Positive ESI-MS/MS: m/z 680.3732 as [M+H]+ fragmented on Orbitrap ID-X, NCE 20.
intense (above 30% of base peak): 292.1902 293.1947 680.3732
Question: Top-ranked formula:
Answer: C30H49N9O9
Question: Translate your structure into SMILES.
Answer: CC(C)C(NC(=O)C(CC(=O)O)NC(=O)C(CCCCN)NC(=O)C(N)CCCN=C(N)N)C(=O)NC(Cc1ccc(O)cc1)C(=O)O
Question: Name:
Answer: Thymopentin
